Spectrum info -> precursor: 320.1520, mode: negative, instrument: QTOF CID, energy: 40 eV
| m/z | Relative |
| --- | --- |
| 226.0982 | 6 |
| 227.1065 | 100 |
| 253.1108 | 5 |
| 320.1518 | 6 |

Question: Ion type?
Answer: [M-H]-
Question: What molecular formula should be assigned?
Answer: C18H19N5O
Question: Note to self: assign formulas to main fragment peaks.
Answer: 227.1065 C13H13N3O-; 226.0982 C13H12N3O-
Question: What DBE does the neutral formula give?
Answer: 12
Question: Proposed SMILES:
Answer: Cc1ccc(Oc2ccc(Nc3ccnc(C(C)C)n3)cc2)nn1
